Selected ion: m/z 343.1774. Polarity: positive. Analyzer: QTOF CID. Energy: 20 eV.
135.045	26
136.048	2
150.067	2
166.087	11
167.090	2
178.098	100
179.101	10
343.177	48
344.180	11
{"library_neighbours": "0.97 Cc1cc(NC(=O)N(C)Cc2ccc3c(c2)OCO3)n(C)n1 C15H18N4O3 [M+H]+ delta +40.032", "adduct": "[M+H]+", "candidate_formulas": "C9H24FN8O3P (+2.4 ppm), C18H22N4O3 (+2.7 ppm), C15H32ClO4P (-7.5 ppm), C13H20F2N8O (-7.9 ppm), C11H27FN6OS2 (+8.6 ppm); 47 CHNOPSFCl formulas within 10 ppm", "formula": "C18H22N4O3", "rdbe": "10", "smiles": "CN(Cc1ccc2c(c1)OCO2)C(=O)Nc1cc(C2CCC2)nn1C", "name": "3-[(1,3-dioxaindan-5-yl)methyl]-1-(3-cyclobutyl-1-methyl-1H-pyrazol-5-yl)-3-methylurea"}
